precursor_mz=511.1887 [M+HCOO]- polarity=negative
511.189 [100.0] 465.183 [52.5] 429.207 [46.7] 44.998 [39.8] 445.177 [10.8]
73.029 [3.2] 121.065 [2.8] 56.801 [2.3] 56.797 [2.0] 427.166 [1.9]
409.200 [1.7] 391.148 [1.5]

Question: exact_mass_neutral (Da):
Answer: 466.1922
Question: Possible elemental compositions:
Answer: C19H35N2O7PS (+0.5 ppm), C14H36ClN6O5PS (+2.3 ppm), C12H33ClFN10O2PS (-3.0 ppm), C25H32ClFO5 (-3.7 ppm), C20H38Cl2F2O3S (+3.9 ppm); 123 CHNOPSFCl formulas within 5 ppm
Question: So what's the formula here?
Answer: C25H32ClFO5
Question: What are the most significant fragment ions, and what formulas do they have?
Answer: 465.183 C25H31ClFO5-, 445.177 C25H30ClO5-, 429.207 C25H30FO5-, 73.029 C3H5O2-, 44.998 CHO2-
Question: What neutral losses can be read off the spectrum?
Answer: CH2O2 (formic acid from the adduct) to 465.183
Question: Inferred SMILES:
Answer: CCC(=O)OC1(C(=O)CCl)C(C)CC2C3CCC4=CC(=O)C=CC4(C)C3(F)C(O)CC21C
Question: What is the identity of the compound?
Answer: Clobetasol propionate
Question: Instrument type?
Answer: Orbitrap ID-X
Question: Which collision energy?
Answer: NCE 15/20/60 merged
